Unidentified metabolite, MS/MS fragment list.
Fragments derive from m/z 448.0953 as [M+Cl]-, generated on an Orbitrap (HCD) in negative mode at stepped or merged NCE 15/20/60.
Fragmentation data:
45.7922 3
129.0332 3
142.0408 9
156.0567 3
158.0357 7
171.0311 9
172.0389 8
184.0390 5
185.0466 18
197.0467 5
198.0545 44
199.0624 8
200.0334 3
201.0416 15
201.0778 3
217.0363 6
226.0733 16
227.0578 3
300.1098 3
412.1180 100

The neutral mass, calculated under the [M+Cl]- assumption, is 448.0953 - 34.9694 = 413.1259 Da.
Candidate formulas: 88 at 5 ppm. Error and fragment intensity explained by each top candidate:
C15H17F2N7O5 -0.1 ppm, 99%
C17H23N3O7S +0.6 ppm, 99%
C17H20F5NO5 -0.6 ppm, 99%
C20H20ClN5O3 +1.0 ppm, 99%
Coverage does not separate C20H20ClN5O3 from C15H17F2N7O5; the formula is C20H20ClN5O3 (+1.0 ppm, RDBE 13).
How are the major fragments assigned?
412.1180 C20H19ClN5O3-, loss of hydrogen chloride (ClH)
226.0733 C11H8N5O-, loss of C9H12Cl2O2
217.0363 C9H5N4O3-, loss of C11H15Cl2N
201.0416 C9H5N4O2-, loss of C11H15Cl2NO
199.0624 C10H7N4O-, loss of C10H13Cl2NO2
185.0466 C9H5N4O-, loss of C11H15Cl2NO2
171.0311 C8H3N4O-, loss of C12H17Cl2NO2
158.0357 C8H4N3O-, loss of C12H16Cl2N2O2
142.0408 C8H4N3-, loss of C12H16Cl2N2O3
Solution: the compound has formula C20H20ClN5O3 and SMILES CC(c1ccccc1Cl)N1CCN(c2cc3nc[nH]c(=O)c3cc2[N+](=O)[O-])CC1.
